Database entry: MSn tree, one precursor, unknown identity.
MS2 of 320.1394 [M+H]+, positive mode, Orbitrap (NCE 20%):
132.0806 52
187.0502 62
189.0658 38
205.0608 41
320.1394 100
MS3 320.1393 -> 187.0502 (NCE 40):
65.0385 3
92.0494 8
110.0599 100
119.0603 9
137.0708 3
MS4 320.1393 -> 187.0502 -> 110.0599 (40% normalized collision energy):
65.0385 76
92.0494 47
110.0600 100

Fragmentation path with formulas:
C19H18N3O2+ -(C9H11N)-> C10H7N2O2+
1. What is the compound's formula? C19H17N3O2
2. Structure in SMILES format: Cc1ccc2ncc(C(=O)N3CCc4ccccc4C3)c(=O)n2c1
